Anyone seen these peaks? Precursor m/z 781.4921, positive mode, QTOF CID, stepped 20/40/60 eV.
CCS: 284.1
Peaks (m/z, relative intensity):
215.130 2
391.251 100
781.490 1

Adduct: [2M+H]+
Neutral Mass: 390.2420
Formula: C24H30N4O
Precursor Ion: C48H61N8O2+
Name: 2-(adamantan-2-yl)-1-{3-benzyl-5H,6H,7H,8H-[1,2,4]triazolo[4,3-a]pyrazin-7-yl}ethan-1-one
Smiles: c1ccccc1Cc1nnc2n1CCN(C(=O)CC1C3CC4CC(C3)CC1C4)C2
